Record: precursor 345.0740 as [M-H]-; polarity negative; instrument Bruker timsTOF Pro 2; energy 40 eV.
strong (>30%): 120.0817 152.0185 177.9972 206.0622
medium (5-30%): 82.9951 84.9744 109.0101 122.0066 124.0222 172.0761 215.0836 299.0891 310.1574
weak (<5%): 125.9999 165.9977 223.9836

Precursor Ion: C17H17N2O2S2-
Fragments: 215.0836 C12H11N2O2-, 177.9972 C8H4NO2S-, 152.0185 C7H6NOS-, 124.0222 C6H6NS-, 122.0066 C6H4NS-, 120.0817 C8H10N-, 84.9744 C3HOS-, 82.9951 C4H3S-
Formula: C17H18N2O2S2
Groups: amide; thioether; benzene ring; thiophene
Name: N-(2,4-dimethylphenyl)-3-(thiophene-3-carbonyl)-1,3-thiazolidine-4-carboxamide
Smiles: Cc1ccc(NC(=O)C2CSCN2C(=O)c2ccsc2)c(C)c1
